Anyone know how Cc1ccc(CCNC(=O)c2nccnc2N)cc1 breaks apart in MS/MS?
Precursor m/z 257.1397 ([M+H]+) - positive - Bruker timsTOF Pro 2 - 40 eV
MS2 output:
strong (>30%): 119.0865 117.0710 94.0407 91.0549
medium (5-30%): 115.0557 104.0624 103.0548 96.0564 93.0705 77.0388 67.0294
weak (<5%): 122.0359 79.0548
CCS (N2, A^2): 165.1
